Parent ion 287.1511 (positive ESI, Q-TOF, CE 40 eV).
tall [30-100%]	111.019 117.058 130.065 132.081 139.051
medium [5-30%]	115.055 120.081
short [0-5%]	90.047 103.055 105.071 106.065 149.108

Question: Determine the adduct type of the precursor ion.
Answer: [M+H]+
Question: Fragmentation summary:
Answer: 130.065 C9H8N+; 117.058 C8H7N+; 111.019 C4H3N2O2+
Question: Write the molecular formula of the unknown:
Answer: C15H18N4O2
Question: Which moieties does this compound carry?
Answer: amide, pyridine, pyrazole
Question: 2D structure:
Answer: CCOc1cc(C(=O)NCC2CC2c2cccnc2)n[nH]1
